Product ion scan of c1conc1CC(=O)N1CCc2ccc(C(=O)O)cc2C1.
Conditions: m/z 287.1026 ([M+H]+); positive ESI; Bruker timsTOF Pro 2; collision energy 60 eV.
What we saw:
77.0395 / 21 <C6H5+>
82.0295 / 65 <C4H4NO+>
91.0551 / 48 <C7H7+>
103.0546 / 36 <C8H7+>
105.0704 / 21 <C8H9+>
115.0546 / 100 <C9H7+>
117.0577 / 26 <C8H7N+>
117.0706 / 23 <C9H9+>
118.0663 / 21 <C8H8N+>
119.0736 / 20 <C8H9N+>
131.0499 / 15 <C9H7O+>
142.0654 / 18 <C10H8N+>
